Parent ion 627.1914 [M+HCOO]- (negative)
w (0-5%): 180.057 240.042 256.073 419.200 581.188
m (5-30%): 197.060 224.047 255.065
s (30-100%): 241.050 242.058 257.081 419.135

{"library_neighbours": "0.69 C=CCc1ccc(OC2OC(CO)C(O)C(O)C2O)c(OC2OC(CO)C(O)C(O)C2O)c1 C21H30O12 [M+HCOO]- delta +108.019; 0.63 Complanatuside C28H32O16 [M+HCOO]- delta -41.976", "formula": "C27H34O14", "rdbe": "11", "class": "Stilbenes", "np_class": "Shikimates and Phenylpropanoids; Stilbenoids", "smiles": "COc1cc(C=Cc2cc(O)cc(OC3OC(CO)C(O)C(O)C3O)c2)ccc1OC1OC(CO)C(O)C(O)C1O", "name": "Gnetifolin K", "reported_from": "Gnetum gnemon", "instrument": "Orbitrap ID-X", "collision_energy": "NCE 15/20/60 merged"}
